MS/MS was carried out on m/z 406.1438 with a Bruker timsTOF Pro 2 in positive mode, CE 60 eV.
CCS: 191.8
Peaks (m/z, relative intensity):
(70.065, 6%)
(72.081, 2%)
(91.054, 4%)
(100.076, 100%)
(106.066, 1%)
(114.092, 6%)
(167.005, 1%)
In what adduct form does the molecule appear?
[M+H]+
Exact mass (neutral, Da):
405.1358
Q: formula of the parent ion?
C19H24N3O5S+
Which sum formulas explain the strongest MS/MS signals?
114.092 C6H12NO+, 100.076 C5H10NO+, 70.065 C4H8N+
Formula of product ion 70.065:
C4H8N+
Mass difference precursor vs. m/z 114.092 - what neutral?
C13H12N2O4S
Which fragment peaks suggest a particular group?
100.076 = methylene-morpholinium
What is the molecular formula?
C19H23N3O5S
How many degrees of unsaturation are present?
10
Moieties:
tertiary amine; aniline nitrogen; nitro; sulfonamide; benzene ring; morpholine
Structure, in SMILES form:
Cc1ccc(S(=O)(=O)N(CCN2CCOCC2)c2ccccc2)cc1[N+](=O)[O-]
